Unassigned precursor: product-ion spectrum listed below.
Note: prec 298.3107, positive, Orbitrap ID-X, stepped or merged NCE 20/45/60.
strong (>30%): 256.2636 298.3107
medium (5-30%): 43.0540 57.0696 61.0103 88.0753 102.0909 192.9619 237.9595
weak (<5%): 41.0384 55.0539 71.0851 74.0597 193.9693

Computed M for [M+H]+: 298.3107 - 1.0073 = 297.3034
Of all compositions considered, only C19H39NO agrees within 5 ppm (error +0.9 ppm, RDBE 1).
Observed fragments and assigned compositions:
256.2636 C16H34NO+, loss of propene (C3H6)
102.0909 C5H12NO+, loss of C14H28
88.0753 C4H10NO+, loss of C15H30
74.0597 C3H8NO+, loss of C16H32
57.0696 C4H9+, loss of C15H31NO; butyl cation
55.0539 C4H7+, loss of C15H33NO
43.0540 C3H7+, loss of C16H33NO
Fragments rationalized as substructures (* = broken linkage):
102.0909 *CC(=O)NC(C)C
88.0753 *C(=O)NC(C)C
57.0696 *CCCC
55.0539 *CCCC
Best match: Palmitoylisopropylamide (C19H39NO), SMILES CCCCCCCCCCCCCCCC(=O)NC(C)C
Ontology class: Lipids and lipid-like molecules > Fatty Acyls
